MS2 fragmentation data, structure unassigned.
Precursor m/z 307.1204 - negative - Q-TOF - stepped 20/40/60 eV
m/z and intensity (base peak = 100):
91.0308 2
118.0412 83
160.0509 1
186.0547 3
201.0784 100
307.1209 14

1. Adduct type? [M-H]-
2. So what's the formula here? C17H16N4O2
3. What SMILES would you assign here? CC1COc2ccccc2CN1C(=O)c1ccc2nc[nH]c2n1
